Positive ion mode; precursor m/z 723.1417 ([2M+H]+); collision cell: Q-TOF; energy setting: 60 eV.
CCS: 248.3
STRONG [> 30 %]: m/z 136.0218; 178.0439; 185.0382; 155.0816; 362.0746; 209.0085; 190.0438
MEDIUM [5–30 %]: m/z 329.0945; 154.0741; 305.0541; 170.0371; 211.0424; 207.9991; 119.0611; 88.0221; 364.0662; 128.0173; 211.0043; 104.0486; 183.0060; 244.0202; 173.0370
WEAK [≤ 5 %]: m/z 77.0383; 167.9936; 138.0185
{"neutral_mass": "361.0667", "formula": "C15H15N5O2S2", "smiles": "Cn1c(CSc2nnc(Nc3ccccc3)s2)cc(=O)n(C)c1=O"}
